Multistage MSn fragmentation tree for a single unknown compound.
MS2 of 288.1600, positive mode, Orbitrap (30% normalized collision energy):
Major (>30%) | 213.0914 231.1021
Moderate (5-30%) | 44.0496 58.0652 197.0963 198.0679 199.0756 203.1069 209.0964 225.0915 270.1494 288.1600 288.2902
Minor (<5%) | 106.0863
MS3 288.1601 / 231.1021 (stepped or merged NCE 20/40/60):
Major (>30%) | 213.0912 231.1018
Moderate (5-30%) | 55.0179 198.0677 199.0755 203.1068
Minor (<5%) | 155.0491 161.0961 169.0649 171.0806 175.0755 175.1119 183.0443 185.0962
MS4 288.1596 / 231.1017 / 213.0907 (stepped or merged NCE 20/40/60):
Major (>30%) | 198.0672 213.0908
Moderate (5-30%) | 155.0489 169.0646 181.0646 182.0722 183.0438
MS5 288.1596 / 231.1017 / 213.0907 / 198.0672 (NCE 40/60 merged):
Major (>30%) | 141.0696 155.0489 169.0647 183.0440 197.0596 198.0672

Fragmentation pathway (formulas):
C17H22NO3+, minus C3H7N gives C14H15O3+, minus H2O gives C14H13O2+, minus CH3 gives C13H10O2+
1. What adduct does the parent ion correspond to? [M+H]+
2. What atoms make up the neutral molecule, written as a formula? C17H21NO3
3. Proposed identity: galanthamine
4. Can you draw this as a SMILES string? COc1ccc2c3c1OC1CC(O)C=CC31CCN(C)C2
5. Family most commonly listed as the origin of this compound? Amaryllidaceae
